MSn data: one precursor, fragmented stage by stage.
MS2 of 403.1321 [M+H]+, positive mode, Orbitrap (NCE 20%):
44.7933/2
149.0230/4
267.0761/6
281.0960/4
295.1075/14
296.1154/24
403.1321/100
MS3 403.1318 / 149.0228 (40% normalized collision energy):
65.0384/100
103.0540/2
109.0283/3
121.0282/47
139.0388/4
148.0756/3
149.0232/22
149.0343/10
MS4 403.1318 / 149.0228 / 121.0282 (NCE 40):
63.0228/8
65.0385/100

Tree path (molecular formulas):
C20H23N2O5S+, minus C12H18N2O2S gives C8H5O3+, minus CO gives C7H5O2+
FORMULA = C20H22N2O5S
SMILES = c1c(C(=O)Nc2ccc3c(c2)N(S(=O)(=O)CCC)CCC3)ccc2c1OCO2
